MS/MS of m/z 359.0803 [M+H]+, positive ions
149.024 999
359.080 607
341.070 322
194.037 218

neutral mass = 358.0720
candidate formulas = C9H16F6N4S2 (+2.7 ppm), C18H15ClN2O4 (+2.8 ppm), C17H18ClF2O2P (+8.2 ppm); 133 CHNOPSFCl formulas within 10 ppm
formula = C18H15ClN2O4
fragments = 341.070 C18H14ClN2O3+, 194.037 C10H9ClNO+, 149.024 C8H5O3+
neutral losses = H2O (water) to 341.070
groups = amide, lactam, benzene ring, aryl chloride
smiles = c12cccc(C(=O)NC3CCN(c4ccc(Cl)cc4)C3=O)c1OCO2
name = N-[1-(4-chlorophenyl)-2-oxopyrrolidin-3-yl]-1,3-dioxaindane-4-carboxamide
instrument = Bruker timsTOF Pro 2
collision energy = 20 eV
